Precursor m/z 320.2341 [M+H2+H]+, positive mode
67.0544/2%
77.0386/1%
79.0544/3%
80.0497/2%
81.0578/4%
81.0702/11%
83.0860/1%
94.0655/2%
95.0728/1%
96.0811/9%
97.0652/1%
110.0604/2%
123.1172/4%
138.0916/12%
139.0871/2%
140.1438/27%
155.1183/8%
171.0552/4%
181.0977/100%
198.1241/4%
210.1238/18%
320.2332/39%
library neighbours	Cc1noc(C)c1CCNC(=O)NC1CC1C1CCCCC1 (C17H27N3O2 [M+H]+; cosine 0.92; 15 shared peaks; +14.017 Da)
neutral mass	317.2103
candidate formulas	C18H27N3O2 (+2.7 ppm), C17H32ClNO2 (-3.1 ppm), C8H25F2N9O2 (+3.9 ppm), C15H28F5N (-9.5 ppm); 12 CHNOPSFCl formulas within 10 ppm
formula	C18H27N3O2
fragments	210.1238 C10H16N3O2+, 181.0977 C9H13N2O2+, 138.0916 C8H12NO+, 96.0811 C6H10N+, 81.0702 C6H9+
smiles	Cc1ccccc1OCCCN1CCCC(N2CCNC2=O)C1
instrument	Bruker timsTOF Pro 2
collision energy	20/40/60 eV combined
ccs	177.0
